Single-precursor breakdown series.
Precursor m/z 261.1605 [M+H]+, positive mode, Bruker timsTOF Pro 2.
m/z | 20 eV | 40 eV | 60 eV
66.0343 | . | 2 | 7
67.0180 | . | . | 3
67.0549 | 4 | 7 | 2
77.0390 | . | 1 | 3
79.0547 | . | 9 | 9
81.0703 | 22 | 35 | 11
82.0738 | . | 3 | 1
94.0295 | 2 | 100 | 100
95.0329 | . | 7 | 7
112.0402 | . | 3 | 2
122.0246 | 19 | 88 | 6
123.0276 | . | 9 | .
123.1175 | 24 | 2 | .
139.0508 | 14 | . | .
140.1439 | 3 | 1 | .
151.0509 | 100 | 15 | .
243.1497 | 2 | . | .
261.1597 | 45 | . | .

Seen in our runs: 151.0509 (C7H7N2O2+) tops the low-energy scan, 94.0295 (C5H4NO+) tops the high-energy scan.
1. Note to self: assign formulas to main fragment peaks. 151.0509 C7H7N2O2+, 139.0508 C6H7N2O2+, 123.1175 C9H15+, 122.0246 C6H4NO2+, 94.0295 C5H4NO+, 81.0703 C6H9+
2. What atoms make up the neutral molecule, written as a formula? C15H20N2O2
3. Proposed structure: CC1CN(C(=O)c2ncccc2O)C2CCCCC12
4. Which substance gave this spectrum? 2-(3-methyl-octahydro-1H-indole-1-carbonyl)pyridin-3-ol
